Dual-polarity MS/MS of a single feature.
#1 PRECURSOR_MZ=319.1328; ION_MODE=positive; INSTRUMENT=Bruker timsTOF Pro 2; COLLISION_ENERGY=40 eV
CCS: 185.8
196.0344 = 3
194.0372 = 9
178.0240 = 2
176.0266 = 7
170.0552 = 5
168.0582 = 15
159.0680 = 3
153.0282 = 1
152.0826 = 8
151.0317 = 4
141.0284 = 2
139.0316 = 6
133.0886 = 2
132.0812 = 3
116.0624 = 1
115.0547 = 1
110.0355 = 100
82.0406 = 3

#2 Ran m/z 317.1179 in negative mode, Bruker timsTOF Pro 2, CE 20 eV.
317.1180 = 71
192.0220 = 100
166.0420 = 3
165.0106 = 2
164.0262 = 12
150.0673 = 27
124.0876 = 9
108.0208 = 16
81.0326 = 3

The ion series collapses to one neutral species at 318.1255 from 319.1328 as [M+H]+; 318.1252 from 317.1179 as [M-H]-.
formula	C16H19ClN4O
fragments	from the [M-H]- precursor, 192.0220 C10H7ClNO-; 150.0673 C7H8N3O-; 124.0876 C6H10N3-; 108.0208 C4H2N3O-
smiles	C1CN(C(=O)Nc2cnn(C(C)C)c2)Cc2cc(Cl)ccc21
